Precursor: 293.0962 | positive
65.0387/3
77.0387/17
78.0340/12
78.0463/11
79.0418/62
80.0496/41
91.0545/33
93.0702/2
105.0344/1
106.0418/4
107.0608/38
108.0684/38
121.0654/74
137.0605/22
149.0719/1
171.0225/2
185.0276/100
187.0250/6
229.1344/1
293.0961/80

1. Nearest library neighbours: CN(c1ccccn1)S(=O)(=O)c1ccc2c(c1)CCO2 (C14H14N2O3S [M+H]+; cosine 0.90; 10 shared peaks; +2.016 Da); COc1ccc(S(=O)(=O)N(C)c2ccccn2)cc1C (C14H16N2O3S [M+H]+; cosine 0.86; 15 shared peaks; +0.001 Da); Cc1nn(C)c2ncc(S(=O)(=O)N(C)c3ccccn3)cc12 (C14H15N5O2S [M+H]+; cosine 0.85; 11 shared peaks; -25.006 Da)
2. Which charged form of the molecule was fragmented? [M+H]+
3. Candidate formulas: C14H16N2O3S (+2.6 ppm), C13H21ClO3S (-3.7 ppm), C16H17ClO3 (+7.9 ppm), C11H20N2O3S2 (-8.9 ppm); 46 CHNOPSFCl formulas within 10 ppm
4. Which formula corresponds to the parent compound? C14H16N2O3S
5. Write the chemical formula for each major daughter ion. 185.0276 C8H9O3S+, 121.0654 C8H9O+, 108.0684 C6H8N2+, 80.0496 C5H6N+, 79.0418 C5H5N+
6. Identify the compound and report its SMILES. c1ccnc(N(C)S(=O)(=O)c2ccc(OC)cc2C)c1
7. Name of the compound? 4-methoxy-N,2-dimethyl-N-(pyridin-2-yl)benzene-1-sulfonamide
8. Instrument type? Bruker timsTOF Pro 2
9. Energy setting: stepped 20/40/60 eV
10. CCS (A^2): 161.2
